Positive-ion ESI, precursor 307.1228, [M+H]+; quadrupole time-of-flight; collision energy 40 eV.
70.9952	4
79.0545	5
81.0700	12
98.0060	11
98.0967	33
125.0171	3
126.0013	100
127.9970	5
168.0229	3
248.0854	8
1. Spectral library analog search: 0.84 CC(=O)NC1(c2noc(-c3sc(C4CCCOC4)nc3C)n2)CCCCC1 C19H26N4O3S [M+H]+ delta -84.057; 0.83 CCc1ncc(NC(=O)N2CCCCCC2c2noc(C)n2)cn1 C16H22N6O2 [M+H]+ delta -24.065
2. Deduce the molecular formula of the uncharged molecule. C14H18N4O2S
3. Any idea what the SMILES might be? CC(=O)NC1(c2noc(-c3scnc3C)n2)CCCCC1
